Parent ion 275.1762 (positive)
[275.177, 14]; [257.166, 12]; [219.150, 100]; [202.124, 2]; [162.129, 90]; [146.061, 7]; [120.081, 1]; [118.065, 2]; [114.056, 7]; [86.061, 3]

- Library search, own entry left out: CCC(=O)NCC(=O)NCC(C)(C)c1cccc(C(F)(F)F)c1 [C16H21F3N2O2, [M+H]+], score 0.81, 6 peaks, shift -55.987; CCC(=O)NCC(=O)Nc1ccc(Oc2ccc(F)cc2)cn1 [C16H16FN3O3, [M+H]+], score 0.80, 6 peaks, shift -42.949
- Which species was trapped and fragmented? [M+H]+
- Formulas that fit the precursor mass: C13H23FN2O3 (-1.3 ppm), C16H22N2O2 (+2.9 ppm), C14H27O3P (-3.1 ppm), C11H23ClN6 (+6.0 ppm), C11H22F4N2O (+7.6 ppm); 9 CHNOPSFCl formulas within 10 ppm
- Write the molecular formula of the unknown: C16H22N2O2
- Which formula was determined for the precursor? C16H23N2O2+
- What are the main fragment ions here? 257.166 C16H21N2O+, 219.150 C13H19N2O+, 162.129 C11H16N+
- Double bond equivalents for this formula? 7
- What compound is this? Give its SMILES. C1CCC(C)c2ccccc2N1C(=O)CNC(=O)CC
- Instrument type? Bruker timsTOF Pro 2
- Collision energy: 20 eV
- Collision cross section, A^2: 164.2
